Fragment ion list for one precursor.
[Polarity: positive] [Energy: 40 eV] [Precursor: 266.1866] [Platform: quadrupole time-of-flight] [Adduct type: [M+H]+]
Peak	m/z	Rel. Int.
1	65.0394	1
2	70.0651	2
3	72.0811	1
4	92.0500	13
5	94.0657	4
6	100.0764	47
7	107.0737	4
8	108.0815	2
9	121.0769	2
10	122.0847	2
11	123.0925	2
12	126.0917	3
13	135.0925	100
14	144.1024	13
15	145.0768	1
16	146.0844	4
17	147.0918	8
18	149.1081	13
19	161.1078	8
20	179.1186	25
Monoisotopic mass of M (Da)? 265.1790. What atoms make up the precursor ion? C14H24N3O2+. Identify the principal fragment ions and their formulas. 179.1186 C10H15N2O+; 144.1024 C7H14NO2+; 135.0925 C8H11N2+; 100.0764 C5H10NO+; 92.0500 C6H6N+. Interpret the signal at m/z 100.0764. C5H10NO+. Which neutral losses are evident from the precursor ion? C4H9NO (morpholine) to 179.1186. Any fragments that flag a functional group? 100.0764 = methylene-morpholinium. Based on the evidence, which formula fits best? C14H23N3O2. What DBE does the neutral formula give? 5. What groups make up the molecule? alcohol, tertiary amine, aniline nitrogen, pyridine, morpholine. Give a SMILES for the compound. C1COCCN1CC(O)CN(C)c1cccc(C)n1.
